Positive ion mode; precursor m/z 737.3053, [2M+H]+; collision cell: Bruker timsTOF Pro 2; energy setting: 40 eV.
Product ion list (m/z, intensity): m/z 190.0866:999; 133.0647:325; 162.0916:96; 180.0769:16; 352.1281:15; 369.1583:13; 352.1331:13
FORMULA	C19H20N4O4
PRECURSOR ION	C38H41N8O8+
SMILES	Cc1cc(C)cc(C(=O)NCC(=O)Nc2cc(C(N)=O)cc(C(N)=O)c2)c1
